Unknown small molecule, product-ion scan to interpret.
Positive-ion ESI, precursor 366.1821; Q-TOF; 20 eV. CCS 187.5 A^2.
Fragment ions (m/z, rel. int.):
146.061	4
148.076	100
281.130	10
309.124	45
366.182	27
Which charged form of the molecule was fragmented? [M+H]+
Provide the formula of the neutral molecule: C21H23N3O3
Identify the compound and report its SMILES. O=C(CN1CCOc2ccccc21)NCc1cccc(C(=O)NC2CC2)c1
